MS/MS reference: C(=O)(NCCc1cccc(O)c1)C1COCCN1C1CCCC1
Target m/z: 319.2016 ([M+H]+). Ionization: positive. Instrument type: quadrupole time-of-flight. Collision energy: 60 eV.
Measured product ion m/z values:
- 154.123;21 C9H16NO+
- 121.066;12 C8H9O+
- 103.055;3 C8H7+
- 86.060;100 C4H8NO+
- 77.039;2 C6H5+
CCS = 175.0
